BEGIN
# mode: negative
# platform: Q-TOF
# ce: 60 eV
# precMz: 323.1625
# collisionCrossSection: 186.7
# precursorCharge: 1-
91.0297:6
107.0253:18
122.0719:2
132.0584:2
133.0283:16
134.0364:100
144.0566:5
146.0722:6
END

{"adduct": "[M-H]-", "candidate_formulas": "C17H20N6O (-0.3 ppm), C12H20F4N6 (+3.8 ppm), C15H25N4O2P (-5.4 ppm), C10H25N6O4P (+7.1 ppm); 34 CHNOPSFCl formulas within 10 ppm", "formula": "C17H20N6O", "smiles": "CCc1cc(N2CCC(n3c(=O)[nH]c4cccnc43)CC2)ncn1"}
